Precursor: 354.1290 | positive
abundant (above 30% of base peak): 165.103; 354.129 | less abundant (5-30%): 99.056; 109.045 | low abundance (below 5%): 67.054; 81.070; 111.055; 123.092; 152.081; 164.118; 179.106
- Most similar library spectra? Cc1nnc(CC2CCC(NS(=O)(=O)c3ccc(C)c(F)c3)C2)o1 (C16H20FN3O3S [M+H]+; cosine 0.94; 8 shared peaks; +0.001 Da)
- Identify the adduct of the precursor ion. [M+H]+
- Which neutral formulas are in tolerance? C18H24ClNO2S (+0.3 ppm), C8H22ClF2N7O2S (+1.4 ppm), C11H15F4N7O2 (-1.7 ppm), C16H20FN3O3S (+2.2 ppm), C11H20F5N3O2S (+5.9 ppm); 83 CHNOPSFCl formulas within 10 ppm
- What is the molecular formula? C16H20FN3O3S
- Fragment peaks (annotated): 165.103 C9H13N2O+, 109.045 C7H6F+, 99.056 C4H7N2O+
- Predicted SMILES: Cc1nnc(CC2CCC(NS(=O)(=O)c3cc(F)ccc3C)C2)o1
- Instrument: Bruker timsTOF Pro 2
- Which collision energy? 20/40/60 eV combined
- Collision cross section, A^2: 177.4
